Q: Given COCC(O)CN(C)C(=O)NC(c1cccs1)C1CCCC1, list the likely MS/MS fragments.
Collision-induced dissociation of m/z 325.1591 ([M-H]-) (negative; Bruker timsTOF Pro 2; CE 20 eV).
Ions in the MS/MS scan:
82.996 (11) (C4H3S-)
118.087 (24) (C5H12NO2-)
122.062 (3) (C7H8NO-)
206.063 (74) (C11H12NOS-)
325.158 (100) (C16H25N2O3S-)
Ion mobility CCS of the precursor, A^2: 179.4
